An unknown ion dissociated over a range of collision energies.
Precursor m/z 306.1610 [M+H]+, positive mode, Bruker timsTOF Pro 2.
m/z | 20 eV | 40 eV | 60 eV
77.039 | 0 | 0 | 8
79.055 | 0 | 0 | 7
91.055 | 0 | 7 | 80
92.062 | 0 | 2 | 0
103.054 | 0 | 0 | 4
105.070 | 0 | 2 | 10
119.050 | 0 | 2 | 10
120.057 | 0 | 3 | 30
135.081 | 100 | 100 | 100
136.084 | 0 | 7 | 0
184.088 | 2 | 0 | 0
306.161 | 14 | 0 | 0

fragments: 135.081 C9H11O+, 119.050 C8H7O+, 91.055 C7H7+
formula: C19H19N3O
smiles: COc1ccc(CNc2ccc(-c3ccccc3)nn2)cc1C
name: N-[(4-methoxy-3-methylphenyl)methyl]-6-phenylpyridazin-3-amine
